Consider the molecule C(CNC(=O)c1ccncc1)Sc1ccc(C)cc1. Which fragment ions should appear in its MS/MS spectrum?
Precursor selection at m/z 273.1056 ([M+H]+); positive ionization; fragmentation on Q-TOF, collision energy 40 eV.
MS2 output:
x <- c(149.072, 123.056, 123.027, 121.077, 107.038, 106.066, 105.046, 93.058, 92.050, 80.050, 79.042)
y <- c(6, 12, 24, 15, 3, 23, 3, 100, 3, 8, 28)
ion <- c("C8H9N2O+", "C6H7N2O+", "C7H7S+", "C7H9N2+", "C6H5NO+", NA, "C6H5N2+", NA, NA, "C5H6N+", "C5H5N+")
Ion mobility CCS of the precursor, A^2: 167.1
